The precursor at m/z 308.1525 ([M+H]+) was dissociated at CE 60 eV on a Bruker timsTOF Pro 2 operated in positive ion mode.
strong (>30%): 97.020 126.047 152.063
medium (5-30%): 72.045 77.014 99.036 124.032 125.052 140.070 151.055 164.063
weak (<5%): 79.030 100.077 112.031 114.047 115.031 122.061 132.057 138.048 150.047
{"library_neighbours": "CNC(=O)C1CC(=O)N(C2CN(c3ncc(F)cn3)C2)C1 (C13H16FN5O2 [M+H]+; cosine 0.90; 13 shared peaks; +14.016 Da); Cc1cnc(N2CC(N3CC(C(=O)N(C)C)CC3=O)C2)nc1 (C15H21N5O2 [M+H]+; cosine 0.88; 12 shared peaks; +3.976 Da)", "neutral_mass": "307.1445", "formula": "C14H18FN5O2", "precursor_ion": "C14H19FN5O2+", "fragments": "164.063 C8H7FN3+; 152.063 C7H7FN3+; 140.070 C7H10NO2+; 126.047 C5H5FN3+; 125.052 C6H6FN2+; 99.036 C4H4FN2+; 97.020 C4H2FN2+; 72.045 C3H6NO+", "smiles": "CN(C)C(=O)C1CC(=O)N(C2CN(c3ncc(F)cn3)C2)C1"}
